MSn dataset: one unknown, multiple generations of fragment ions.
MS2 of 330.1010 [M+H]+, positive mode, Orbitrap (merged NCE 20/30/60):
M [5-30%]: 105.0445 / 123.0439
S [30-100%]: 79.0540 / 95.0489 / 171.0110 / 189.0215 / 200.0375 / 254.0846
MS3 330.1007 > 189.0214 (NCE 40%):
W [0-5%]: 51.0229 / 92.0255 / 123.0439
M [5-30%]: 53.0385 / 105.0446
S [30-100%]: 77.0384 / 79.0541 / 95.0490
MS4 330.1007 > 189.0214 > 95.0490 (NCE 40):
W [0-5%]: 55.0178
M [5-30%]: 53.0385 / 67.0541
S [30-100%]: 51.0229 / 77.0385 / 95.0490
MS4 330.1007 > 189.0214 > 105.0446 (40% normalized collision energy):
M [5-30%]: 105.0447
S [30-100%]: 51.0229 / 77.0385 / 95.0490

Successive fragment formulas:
C14H20NO6S+ -(C7H11NO2)-> C7H9O4S+ -(CH2O3S)-> C6H7O+
What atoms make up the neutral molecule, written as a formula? C14H19NO6S. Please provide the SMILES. COc1ccccc1S(=O)(=O)N1CCC(OCC(=O)O)CC1.
